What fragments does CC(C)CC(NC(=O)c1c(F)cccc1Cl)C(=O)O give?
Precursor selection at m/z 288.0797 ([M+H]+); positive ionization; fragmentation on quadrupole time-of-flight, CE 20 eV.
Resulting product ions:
86.096 : 0.02
156.985 : 1.00
174.011 : 0.02
186.011 : 0.06
242.074 : 0.32
